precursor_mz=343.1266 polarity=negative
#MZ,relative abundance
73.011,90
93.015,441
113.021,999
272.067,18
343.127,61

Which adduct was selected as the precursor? [M-H]-. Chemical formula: C19H18F2N2O2. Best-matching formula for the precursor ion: C19H17F2N2O2-. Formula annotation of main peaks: 113.021 C6H3F2-; 93.015 C6H2F-. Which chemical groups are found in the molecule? amide, benzene ring, pyrrolidine, aryl fluoride. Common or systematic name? 3,5-difluoro-N-[3-methyl-2-(pyrrolidine-1-carbonyl)phenyl]benzamide. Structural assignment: Cc1cccc(NC(=O)c2cc(F)cc(F)c2)c1C(=O)N1CCCC1. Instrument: Bruker timsTOF Pro 2. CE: 40 eV. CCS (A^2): 176.8.
